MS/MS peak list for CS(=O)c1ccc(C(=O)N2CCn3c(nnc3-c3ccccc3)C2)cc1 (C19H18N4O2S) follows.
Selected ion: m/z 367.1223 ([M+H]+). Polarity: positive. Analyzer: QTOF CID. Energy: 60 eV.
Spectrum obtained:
69.987:5 76.031:12[C6H4+] 94.995:4[C5H3S+] 96.003:20[C5H4S+] 104.026:74[C5H2N3+] 123.998:79 151.993:100 158.071:5[C9H8N3+] 159.079:4 172.087:5[C10H10N3+] 304.131:9[C18H16N4O+]
Ion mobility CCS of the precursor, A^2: 195.7
